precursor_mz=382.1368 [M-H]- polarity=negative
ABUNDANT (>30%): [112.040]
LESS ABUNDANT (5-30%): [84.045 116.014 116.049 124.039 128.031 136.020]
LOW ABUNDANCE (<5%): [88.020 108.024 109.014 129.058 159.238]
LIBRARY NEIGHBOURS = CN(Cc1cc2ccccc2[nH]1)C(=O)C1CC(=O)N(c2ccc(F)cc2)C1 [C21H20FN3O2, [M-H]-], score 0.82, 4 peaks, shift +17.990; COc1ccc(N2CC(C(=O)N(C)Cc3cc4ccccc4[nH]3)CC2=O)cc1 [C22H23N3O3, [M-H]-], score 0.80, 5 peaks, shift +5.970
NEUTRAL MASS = 383.1445
CANDIDATE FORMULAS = C16H20ClF2N7 (+1.0 ppm), C21H19F2N3O2 (-1.2 ppm), C11H25F3N3O6P (+2.0 ppm), C20H27Cl2NO2 (+5.7 ppm); 99 CHNOPSFCl formulas within 10 ppm
FORMULA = C21H19F2N3O2
FRAGMENTS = 136.020 C7H3FNO-; 128.031 C6H4F2N-; 124.039 C6H6NO2-; 112.040 C5H6NO2-; 84.045 C4H6NO-
GROUPS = amide; lactam; benzene ring; indole; aryl fluoride
SMILES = CN(Cc1cc2ccccc2[nH]1)C(=O)C1CC(=O)N(c2c(F)cccc2F)C1
INSTRUMENT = Bruker timsTOF Pro 2
COLLISION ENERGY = 60 eV
CCS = 213.2
